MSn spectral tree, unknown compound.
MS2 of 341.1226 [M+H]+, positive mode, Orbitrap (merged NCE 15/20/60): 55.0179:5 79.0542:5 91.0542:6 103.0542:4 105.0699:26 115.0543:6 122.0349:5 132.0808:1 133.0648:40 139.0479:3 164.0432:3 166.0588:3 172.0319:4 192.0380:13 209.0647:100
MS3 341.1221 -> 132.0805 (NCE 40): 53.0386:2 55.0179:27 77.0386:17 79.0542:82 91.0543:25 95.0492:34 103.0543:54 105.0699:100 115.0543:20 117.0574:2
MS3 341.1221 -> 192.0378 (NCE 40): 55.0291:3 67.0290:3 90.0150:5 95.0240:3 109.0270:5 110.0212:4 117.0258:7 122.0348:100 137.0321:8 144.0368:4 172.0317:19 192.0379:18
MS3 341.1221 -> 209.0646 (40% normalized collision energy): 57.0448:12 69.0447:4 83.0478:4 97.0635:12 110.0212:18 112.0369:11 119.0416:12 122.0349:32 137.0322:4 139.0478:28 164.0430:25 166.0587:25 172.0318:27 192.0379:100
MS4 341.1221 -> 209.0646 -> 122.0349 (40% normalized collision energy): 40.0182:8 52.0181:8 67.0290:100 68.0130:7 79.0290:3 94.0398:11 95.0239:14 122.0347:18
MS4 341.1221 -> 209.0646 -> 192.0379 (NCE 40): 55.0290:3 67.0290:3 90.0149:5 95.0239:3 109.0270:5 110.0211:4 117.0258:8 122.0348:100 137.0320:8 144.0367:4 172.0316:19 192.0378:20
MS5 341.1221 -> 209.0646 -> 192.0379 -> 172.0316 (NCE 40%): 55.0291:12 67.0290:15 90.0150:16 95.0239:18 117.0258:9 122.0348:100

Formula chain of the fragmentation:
C15H16F3N4O2+ -(C6H6F3N3O2)-> C9H10N+
C15H16F3N4O2+ -(C9H11NO)-> C6H5F3N3O+
C15H16F3N4O2+ -(C9H8O)-> C6H8F3N4O+ -(CH4F3N)-> C5H4N3O+
C15H16F3N4O2+ -(C9H8O)-> C6H8F3N4O+ -(H3N)-> C6H5F3N3O+ -(FH)-> C6H4F2N3O+
FORMULA	C15H15F3N4O2
SMILES	O=C(Nc1cnn(CC(F)(F)F)c1)NC1c2ccccc2CC1O
